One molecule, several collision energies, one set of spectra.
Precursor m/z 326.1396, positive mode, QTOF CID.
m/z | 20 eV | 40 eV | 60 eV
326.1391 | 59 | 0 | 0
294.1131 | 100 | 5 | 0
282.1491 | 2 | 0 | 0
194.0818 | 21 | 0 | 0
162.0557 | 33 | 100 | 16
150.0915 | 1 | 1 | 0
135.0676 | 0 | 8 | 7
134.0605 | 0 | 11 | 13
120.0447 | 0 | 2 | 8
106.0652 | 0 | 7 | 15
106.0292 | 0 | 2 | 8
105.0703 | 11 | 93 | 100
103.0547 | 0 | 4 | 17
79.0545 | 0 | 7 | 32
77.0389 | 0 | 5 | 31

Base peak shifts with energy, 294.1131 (C18H16NO3+) first, then 105.0703 (C8H9+) at the top of the ramp.
1. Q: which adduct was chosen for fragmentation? [M+H]+
2. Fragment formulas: 294.1131 C18H16NO3+; 194.0818 C10H12NO3+; 162.0557 C9H8NO2+; 134.0605 C8H8NO+; 106.0652 C7H8N+; 105.0703 C8H9+; 103.0547 C8H7+; 79.0545 C6H7+
3. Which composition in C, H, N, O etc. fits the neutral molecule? C19H19NO4
4. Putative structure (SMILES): COC(=O)c1cccc2c1OCCN2C(=O)Cc1ccccc1C
